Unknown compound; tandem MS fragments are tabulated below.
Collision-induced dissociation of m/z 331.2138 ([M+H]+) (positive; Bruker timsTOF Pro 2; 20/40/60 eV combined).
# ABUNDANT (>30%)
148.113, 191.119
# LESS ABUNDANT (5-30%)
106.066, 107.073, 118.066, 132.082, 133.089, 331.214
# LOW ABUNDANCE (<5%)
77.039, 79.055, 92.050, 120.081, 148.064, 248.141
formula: C18H26N4O2
smiles: CC(C)C(NC(=O)N1CC(=O)N(CC2CC2)C1)c1ncccc1C
